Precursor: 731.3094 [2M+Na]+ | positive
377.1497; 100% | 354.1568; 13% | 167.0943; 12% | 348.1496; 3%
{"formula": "C18H19FN6O", "precursor_ion": "C36H38F2N12NaO2+", "fragments": "377.1497 C18H19FN6NaO+", "instrument": "Bruker timsTOF Pro 2", "collision_energy": "40 eV", "ccs": "261.8"}
